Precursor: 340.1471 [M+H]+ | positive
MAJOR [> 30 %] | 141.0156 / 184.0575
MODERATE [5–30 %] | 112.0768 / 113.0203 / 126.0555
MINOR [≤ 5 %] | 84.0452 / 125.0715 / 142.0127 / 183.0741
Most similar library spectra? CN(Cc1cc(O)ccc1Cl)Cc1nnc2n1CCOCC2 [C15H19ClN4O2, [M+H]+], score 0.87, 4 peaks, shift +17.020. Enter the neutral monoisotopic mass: 339.1394. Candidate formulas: C18H23ClFNO2 (-0.9 ppm), C16H19F2N3O3 (+1.1 ppm), C13H24Cl2FN5 (+1.6 ppm), C14H19ClFN7 (+7.0 ppm), C18H26ClNOS (-7.5 ppm); 50 CHNOPSFCl formulas within 10 ppm. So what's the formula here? C16H19F2N3O3. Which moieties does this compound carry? amide, lactam, benzene ring, aryl fluoride. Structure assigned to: N-{2-[(1-ethyl-5-oxopyrrolidin-3-yl)formamido]ethyl}-2,4-difluorobenzamide. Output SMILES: CCN1CC(C(=O)NCCNC(=O)c2ccc(F)cc2F)CC1=O. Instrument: Bruker timsTOF Pro 2. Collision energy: 40 eV. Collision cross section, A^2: 169.0.
